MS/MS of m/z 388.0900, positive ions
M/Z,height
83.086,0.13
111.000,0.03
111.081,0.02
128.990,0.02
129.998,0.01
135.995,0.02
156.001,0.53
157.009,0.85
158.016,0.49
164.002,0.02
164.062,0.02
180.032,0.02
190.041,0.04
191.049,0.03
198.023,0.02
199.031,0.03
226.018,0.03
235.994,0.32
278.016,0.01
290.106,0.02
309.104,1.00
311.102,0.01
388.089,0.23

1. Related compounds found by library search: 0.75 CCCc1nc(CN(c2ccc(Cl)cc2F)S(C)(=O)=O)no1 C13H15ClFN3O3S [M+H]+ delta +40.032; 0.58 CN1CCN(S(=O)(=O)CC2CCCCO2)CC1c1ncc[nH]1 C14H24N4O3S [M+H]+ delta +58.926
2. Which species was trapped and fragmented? [M+H]+
3. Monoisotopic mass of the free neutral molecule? 387.0820
4. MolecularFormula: C16H19ClFN3O3S
5. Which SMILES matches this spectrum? CS(=O)(=O)N(Cc1noc(C2CCCCC2)n1)c1ccc(Cl)cc1F
6. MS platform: Bruker timsTOF Pro 2
7. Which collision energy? 20/40/60 eV combined
8. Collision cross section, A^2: 186.2
